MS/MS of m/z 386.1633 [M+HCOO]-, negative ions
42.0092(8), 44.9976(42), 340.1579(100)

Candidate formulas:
C18H20FN5O (-0.3 ppm), C18H28FNS2 (+1.1 ppm), C20H24ClN3 (-2.3 ppm), C10H27N7O2S2 (-4.9 ppm); 20 CHNOPSFCl formulas within 5 ppm
Which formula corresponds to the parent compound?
C18H20FN5O
Main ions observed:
340.1579 C18H19FN5O-
Structure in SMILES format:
CCCn1nnnc1NCc1ccccc1OCc1ccc(F)cc1
MS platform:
Orbitrap ID-X
CE:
NCE 15%
